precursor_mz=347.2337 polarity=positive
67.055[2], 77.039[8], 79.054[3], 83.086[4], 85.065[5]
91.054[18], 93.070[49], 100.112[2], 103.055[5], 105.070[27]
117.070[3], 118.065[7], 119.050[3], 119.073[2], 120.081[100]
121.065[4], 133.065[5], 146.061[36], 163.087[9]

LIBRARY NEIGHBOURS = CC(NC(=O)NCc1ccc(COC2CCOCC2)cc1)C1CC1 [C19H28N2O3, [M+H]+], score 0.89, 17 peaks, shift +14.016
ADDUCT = [M+H]+
FORMULA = C20H30N2O3
FRAGMENTS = 163.087 C9H11N2O+; 146.061 C9H8NO+; 120.081 C8H10N+; 118.065 C8H8N+; 105.070 C8H9+; 93.070 C7H9+; 91.054 C7H7+; 77.039 C6H5+
SMILES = CC(NC(=O)NCc1ccc(COC2CCOCC2)cc1)C1CCC1
NAME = 3-(1-cyclobutylethyl)-1-({4-[(oxan-4-yloxy)methyl]phenyl}methyl)urea
INSTRUMENT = Bruker timsTOF Pro 2
COLLISION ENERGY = 40 eV
CCS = 194.6
